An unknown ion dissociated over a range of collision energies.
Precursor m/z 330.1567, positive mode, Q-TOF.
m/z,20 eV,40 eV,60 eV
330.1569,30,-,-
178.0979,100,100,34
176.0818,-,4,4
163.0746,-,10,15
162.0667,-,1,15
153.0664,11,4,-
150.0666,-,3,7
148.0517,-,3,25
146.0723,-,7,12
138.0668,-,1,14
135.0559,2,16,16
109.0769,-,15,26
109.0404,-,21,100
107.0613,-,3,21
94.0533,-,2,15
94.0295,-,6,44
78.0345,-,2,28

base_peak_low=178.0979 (C9H12N3O+); base_peak_high=109.0404 (C5H5N2O+)
{"adduct": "[M+H]+", "fragments": "178.0979 C9H12N3O+, 162.0667 C8H8N3O+, 153.0664 C7H9N2O2+, 148.0517 C7H6N3O+, 146.0723 C8H8N3+, 138.0668 C6H8N3O+, 135.0559 C7H7N2O+, 109.0769 C6H9N2+", "formula": "C16H19N5O3", "smiles": "CNC(=O)c1cc(OC2CCN(c3nccc(OC)n3)C2)ccn1"}
